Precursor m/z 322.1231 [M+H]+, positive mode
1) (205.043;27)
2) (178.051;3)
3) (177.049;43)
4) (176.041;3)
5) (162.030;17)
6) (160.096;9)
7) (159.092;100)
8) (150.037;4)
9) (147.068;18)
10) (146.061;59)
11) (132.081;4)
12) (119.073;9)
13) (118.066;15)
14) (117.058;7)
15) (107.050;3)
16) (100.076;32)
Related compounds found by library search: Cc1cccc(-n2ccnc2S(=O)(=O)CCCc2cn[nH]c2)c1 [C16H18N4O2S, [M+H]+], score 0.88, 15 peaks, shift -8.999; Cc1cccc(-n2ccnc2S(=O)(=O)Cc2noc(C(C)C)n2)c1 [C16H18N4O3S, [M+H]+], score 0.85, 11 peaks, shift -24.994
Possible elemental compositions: C12H18ClF2N5O (-3.0 ppm), C15H19N3O3S (+3.5 ppm), C13H21F2N3S2 (+4.1 ppm), C14H22Cl2FN3 (-5.2 ppm), C10H23ClF2N3O2P (-8.2 ppm); 53 CHNOPSFCl formulas within 10 ppm
Deduce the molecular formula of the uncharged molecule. C15H19N3O3S
Top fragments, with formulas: 205.043 C10H9N2OS+; 177.049 C9H9N2S+; 159.092 C10H11N2+; 100.076 C5H10NO+
Structure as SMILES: C(=O)(CCS(=O)(=O)c1nccn1-c1cccc(C)c1)NCC
Which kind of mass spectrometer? Bruker timsTOF Pro 2
Energy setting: 40 eV
Collision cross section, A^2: 173.8
